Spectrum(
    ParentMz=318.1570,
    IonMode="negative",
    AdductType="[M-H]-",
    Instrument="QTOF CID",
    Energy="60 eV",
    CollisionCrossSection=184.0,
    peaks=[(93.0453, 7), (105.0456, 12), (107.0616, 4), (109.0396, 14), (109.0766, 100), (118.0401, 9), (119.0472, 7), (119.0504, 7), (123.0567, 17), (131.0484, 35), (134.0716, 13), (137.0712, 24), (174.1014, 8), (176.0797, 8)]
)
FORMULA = C15H21N5O3
SMILES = c1(C)noc(C2CC(OC)CN2C(=O)c2cc(C(C)C)[nH]n2)n1
NAME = 5-[(2R,4R)-4-methoxy-1-[5-(propan-2-yl)-1H-pyrazole-3-carbonyl]pyrrolidin-2-yl]-3-methyl-1,2,4-oxadiazole
